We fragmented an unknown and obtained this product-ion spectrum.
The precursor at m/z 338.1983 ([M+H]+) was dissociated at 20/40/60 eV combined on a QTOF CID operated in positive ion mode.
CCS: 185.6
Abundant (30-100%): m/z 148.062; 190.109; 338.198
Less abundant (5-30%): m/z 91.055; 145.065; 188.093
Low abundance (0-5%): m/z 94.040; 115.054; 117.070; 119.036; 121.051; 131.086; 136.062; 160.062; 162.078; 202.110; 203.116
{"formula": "C19H23N5O", "smiles": "OC(CCc1ccccc1)Cn1cnc2c(N3CCCC3)ncnc21"}
